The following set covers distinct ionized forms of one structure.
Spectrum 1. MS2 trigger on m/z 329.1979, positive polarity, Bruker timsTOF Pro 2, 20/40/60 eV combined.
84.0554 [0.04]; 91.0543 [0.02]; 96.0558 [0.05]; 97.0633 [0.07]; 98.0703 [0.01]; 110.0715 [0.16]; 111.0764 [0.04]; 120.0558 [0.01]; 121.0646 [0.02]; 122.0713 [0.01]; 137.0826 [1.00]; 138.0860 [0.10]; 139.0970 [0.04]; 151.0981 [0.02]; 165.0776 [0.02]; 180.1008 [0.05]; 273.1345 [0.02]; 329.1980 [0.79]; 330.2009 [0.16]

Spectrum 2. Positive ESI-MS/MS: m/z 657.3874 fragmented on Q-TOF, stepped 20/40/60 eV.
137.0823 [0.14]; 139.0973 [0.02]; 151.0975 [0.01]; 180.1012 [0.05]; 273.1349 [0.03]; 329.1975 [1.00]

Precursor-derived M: 328.1906 from 329.1979 as [M+H]+, 328.1901 from 657.3874 as [2M+H]+.
- MolecularFormula: C18H24N4O2
- Top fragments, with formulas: from the [2M+H]+ precursor, 329.1975 C18H25N4O2+, 273.1349 C14H17N4O2+, 137.0823 C6H9N4+
- Connectivity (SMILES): CCC(C)c1ccccc1OCC(=O)N1CCn2c(C)nnc2C1
